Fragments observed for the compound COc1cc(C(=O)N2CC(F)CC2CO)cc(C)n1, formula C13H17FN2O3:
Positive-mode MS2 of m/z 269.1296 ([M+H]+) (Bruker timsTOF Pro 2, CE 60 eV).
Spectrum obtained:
mz,intensity,formula
63.0235,100,
91.0565,15,C4H8FO+
94.0653,64,C6H8N+
123.0688,13,
213.0671,2,
